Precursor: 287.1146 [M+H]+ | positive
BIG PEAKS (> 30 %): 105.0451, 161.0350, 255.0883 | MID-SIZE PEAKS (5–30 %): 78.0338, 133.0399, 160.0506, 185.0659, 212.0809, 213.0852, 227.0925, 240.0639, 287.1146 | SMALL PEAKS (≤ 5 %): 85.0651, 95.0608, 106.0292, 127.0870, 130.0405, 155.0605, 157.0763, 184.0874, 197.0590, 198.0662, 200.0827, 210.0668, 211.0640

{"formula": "C14H14N4O3", "neutral_losses": "CH4O (methanol) to 255.0883", "smiles": "COCC1(c2noc(-c3cccc4[nH]c(=O)[nH]c34)n2)CC1", "instrument": "Bruker timsTOF Pro 2", "collision_energy": "stepped 20/40/60 eV", "ccs": "160.4"}
